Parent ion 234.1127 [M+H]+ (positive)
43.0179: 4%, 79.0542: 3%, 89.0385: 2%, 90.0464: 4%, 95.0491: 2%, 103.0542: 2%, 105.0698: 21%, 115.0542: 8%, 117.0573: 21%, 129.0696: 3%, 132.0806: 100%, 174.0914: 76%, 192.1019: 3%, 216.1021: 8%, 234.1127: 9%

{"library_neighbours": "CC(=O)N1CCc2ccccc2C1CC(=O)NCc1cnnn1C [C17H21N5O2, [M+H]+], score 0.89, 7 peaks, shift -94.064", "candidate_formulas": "C13H15NO3 (+1.0 ppm), C11H17F2NS (+1.9 ppm), C10H16FNO4 (-3.9 ppm); 5 CHNOPSFCl formulas within 5 ppm", "formula": "C13H15NO3", "fragments": "174.0914 C11H12NO+; 132.0806 C9H10N+; 105.0698 C8H9+", "neutral_losses": "C2H4O2 (acetic acid) to 174.0914", "groups": "carboxylic acid; amide; benzene ring", "smiles": "CC(=O)N1CCc2ccccc2C1CC(=O)O", "instrument": "Orbitrap ID-X, MSn scans merged into one pseudo-MS2", "collision_energy": "merged NCE 15/20/40/60"}
